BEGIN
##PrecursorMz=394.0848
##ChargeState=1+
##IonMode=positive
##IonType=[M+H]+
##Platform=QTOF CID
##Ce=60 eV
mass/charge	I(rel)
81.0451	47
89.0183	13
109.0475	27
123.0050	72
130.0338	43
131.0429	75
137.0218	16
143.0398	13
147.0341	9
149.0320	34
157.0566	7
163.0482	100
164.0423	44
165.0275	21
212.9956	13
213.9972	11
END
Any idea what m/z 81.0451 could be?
C4H5N2+
Provide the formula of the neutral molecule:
C15H15F4N3O3S
Identify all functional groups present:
sulfonamide, benzene ring, morpholine, pyrazole, trifluoromethyl, aryl fluoride
Proposed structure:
Cn1nc(C(F)(F)F)cc1S(=O)(=O)N1CCOCC1c1ccc(F)cc1
Proposed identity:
3-(4-fluorophenyl)-4-{[1-methyl-3-(trifluoromethyl)-1H-pyrazol-5-yl]sulfonyl}morpholine
